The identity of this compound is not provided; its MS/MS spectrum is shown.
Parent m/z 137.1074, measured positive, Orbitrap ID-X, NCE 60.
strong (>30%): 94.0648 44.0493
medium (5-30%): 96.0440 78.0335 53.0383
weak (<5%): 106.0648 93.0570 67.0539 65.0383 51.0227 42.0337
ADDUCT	[M+H]+
FORMULA	C8H12N2
NAME	betahistine
SMILES	CNCCc1ccccn1
